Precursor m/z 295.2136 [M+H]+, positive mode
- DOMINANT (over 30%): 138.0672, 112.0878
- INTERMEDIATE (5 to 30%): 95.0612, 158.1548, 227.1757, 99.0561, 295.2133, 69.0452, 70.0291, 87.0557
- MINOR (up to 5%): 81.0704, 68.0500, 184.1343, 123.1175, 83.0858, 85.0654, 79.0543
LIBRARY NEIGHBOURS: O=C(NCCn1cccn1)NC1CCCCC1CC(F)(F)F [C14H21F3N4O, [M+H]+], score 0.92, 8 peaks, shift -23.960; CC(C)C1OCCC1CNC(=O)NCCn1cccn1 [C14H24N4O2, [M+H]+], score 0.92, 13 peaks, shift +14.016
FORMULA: C15H26N4O2
SMILES: CC(C)(C)C1OCCC1CNC(=O)NCCn1cccn1
INSTRUMENT: Bruker timsTOF Pro 2
COLLISION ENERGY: stepped 20/40/60 eV
CCS: 174.8
